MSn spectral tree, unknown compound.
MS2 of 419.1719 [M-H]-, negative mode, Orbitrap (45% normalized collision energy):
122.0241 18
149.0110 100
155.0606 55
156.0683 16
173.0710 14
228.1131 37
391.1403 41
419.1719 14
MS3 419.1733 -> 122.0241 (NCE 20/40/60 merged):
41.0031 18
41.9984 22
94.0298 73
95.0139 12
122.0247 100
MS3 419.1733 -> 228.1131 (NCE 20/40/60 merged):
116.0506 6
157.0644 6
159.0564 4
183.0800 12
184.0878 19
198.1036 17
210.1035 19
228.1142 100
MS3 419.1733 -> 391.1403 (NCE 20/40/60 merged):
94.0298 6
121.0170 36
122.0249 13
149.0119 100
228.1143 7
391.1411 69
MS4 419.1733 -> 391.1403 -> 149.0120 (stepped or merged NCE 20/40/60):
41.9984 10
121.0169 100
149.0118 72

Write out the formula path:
C23H23N4O4- -(C17H19N3O2)-> C6H4NO2-
C23H23N4O4- -(C10H9NO3)-> C13H14N3O-
C23H23N4O4- -(C2H4)-> C21H19N4O4- -(C14H16N3O)-> C7H3NO3-
Question: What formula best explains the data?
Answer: C23H24N4O4
Question: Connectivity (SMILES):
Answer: C1COc2ccc(NC(=O)Cn3cc(-c4ccccc4)c(N4CCOCC4)n3)cc2O1
